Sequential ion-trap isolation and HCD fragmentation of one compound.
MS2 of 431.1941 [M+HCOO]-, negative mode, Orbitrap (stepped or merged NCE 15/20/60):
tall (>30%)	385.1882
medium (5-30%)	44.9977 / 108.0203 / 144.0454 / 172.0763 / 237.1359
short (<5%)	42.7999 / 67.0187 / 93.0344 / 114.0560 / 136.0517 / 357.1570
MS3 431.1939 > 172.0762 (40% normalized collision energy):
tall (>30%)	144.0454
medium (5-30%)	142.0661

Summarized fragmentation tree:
C21H27N4O6- -(C10H17N3O5)-> C11H10NO-
{"formula": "C20H26N4O4", "smiles": "C(C)Oc1ccccc1C(=O)N1CCCC1C(=O)Nc1cnn(CCOC)c1"}
